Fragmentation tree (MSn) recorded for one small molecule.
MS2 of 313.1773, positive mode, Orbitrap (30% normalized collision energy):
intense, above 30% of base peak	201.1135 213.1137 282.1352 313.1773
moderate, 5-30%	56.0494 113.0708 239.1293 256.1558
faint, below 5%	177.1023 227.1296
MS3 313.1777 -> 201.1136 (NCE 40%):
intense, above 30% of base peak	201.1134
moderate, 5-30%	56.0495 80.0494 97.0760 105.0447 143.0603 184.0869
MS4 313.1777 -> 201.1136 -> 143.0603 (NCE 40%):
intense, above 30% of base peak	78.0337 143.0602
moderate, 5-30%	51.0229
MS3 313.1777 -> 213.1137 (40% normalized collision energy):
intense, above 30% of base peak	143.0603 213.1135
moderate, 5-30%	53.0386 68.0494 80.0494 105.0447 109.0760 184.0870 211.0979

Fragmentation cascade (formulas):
C16H21N6O+ -(C5H8N2O)-> C11H13N4+ -(C2H6N2)-> C9H7N2+
C16H21N6O+ -(C4H8N2O)-> C12H13N4+
Q: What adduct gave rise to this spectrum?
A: [M+H]+
Q: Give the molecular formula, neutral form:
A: C16H20N6O
Q: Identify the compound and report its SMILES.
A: CNC(=O)NC1CN(c2nc(-c3ccncc3)nc(C)c2C)C1
